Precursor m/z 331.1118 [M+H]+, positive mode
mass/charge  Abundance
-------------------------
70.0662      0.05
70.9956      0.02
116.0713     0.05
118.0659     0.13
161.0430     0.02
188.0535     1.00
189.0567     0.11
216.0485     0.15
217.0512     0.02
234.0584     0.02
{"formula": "C17H18N2O3S", "precursor_ion": "C17H19N2O3S+", "smiles": "C1CC(C(=O)O)N(C(=O)Cc2csc(-c3ccc(C)cc3)n2)C1", "instrument": "Bruker timsTOF Pro 2", "collision_energy": "40 eV", "ccs": "177.3"}
